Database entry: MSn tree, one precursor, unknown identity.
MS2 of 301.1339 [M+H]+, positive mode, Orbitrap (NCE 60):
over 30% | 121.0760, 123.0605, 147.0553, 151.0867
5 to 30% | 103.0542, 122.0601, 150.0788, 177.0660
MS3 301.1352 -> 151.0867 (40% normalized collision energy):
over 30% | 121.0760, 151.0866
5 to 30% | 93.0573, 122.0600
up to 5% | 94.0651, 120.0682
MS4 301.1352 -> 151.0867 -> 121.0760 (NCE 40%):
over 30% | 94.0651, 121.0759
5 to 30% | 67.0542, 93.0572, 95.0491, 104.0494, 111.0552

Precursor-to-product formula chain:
C17H18FN2O2+ -(C9H7FO)-> C8H11N2O+ -(CH2O)-> C7H9N2+
Q: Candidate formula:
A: C17H17FN2O2
Q: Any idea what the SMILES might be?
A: c1(F)cccc(C(C)C(=O)Nc2cnc3c(c2)COCC3)c1
